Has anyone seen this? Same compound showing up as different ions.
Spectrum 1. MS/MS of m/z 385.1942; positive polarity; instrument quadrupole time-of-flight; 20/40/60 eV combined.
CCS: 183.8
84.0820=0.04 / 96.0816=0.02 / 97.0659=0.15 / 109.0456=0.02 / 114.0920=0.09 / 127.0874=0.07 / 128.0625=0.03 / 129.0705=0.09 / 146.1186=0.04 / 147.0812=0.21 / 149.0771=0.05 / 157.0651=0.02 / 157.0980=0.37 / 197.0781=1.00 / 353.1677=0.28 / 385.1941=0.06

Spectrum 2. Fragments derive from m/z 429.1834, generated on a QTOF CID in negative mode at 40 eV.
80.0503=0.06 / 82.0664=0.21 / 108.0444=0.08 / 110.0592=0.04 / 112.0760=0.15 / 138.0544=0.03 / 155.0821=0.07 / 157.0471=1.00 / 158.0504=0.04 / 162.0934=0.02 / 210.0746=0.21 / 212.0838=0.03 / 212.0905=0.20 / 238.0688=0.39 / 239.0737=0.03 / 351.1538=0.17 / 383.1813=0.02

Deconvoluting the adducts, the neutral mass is 384.1869 from 385.1942 as [M+H]+; 384.1852 from 429.1834 as [M+HCOO]-.
Question: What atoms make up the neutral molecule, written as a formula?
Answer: C19H26F2N2O4
Question: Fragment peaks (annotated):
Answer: from the [M+HCOO]- precursor, 238.0688 C12H10F2NO2-, 212.0905 C11H12F2NO-, 210.0746 C11H10F2NO-, 157.0471 C8H7F2O-, 82.0664 C5H8N-
Question: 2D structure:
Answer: COC1(CNC(=O)NC2CCCc3cc(OC(F)F)ccc32)CCOCC1
Question: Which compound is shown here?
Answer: 1-[6-(difluoromethoxy)-1,2,3,4-tetrahydronaphthalen-1-yl]-3-[(4-methoxyoxan-4-yl)methyl]urea
